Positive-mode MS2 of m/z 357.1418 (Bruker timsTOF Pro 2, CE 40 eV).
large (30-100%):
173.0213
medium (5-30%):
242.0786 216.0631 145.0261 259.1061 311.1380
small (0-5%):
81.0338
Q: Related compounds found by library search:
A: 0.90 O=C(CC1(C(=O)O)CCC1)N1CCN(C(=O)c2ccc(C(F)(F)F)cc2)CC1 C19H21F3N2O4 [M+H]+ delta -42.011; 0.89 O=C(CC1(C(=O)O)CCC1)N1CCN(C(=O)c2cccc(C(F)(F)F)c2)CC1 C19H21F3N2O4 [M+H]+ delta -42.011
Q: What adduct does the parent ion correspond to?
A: [M+H]+
Q: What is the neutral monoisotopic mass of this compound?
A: 356.1348
Q: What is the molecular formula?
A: C17H19F3N2O3
Q: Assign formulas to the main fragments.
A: 242.0786 C12H11F3NO+, 216.0631 C10H9F3NO+, 173.0213 C8H4F3O+
Q: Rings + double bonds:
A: 8
Q: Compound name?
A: 2-cyclopropyl-2-{4-[3-(trifluoromethyl)benzoyl]piperazin-1-yl}acetic acid
Q: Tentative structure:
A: O=C(O)C(C1CC1)N1CCN(C(=O)c2cccc(C(F)(F)F)c2)CC1
